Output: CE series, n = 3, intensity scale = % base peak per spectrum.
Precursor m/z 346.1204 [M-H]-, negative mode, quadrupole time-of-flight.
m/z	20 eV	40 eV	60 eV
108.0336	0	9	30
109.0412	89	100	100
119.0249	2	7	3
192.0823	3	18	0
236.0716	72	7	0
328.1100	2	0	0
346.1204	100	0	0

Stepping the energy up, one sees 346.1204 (C20H16N3O3-) lose its lead to 109.0412 (C5H5N2O-).
Question: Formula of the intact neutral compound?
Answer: C20H17N3O3
Question: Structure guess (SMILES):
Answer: O=C(CNC(=O)c1ccc(-c2ccccc2)cc1)Nc1cnccc1O
